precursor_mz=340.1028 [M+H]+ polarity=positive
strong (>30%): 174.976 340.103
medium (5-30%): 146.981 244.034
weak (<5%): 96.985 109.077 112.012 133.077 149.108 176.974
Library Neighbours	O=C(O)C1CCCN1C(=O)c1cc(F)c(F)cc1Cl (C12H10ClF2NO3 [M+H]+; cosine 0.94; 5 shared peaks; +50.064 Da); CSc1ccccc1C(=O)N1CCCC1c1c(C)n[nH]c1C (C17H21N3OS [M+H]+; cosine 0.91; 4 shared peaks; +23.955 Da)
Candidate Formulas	C10H14N9O3P (-0.6 ppm), C16H16ClF2N3O (+1.6 ppm), C11H22ClF3NO3P (-6.7 ppm), C11H19ClFN5O2S (+6.8 ppm); 73 CHNOPSFCl formulas within 10 ppm
Formula	C16H16ClF2N3O
Smiles	Cc1c(C2CCCN2C(=O)c2ccc(F)c(Cl)c2F)cnn1C
Instrument	Bruker timsTOF Pro 2
Collision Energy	20/40/60 eV combined
Ccs	177.7
